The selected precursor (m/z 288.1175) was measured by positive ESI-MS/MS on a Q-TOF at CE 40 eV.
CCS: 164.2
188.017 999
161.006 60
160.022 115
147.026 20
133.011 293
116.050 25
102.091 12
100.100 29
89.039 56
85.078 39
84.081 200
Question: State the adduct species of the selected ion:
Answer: [M+H]+
Question: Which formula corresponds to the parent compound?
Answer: C15H17N3OS
Question: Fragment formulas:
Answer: 188.017 C10H6NOS+; 160.022 C9H6NS+; 85.078 C4H9N2+; 84.081 C5H10N+
Question: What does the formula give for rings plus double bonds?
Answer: 9
Question: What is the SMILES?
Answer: CN(C)C1CN(C(=O)c2ncsc2-c2ccccc2)C1
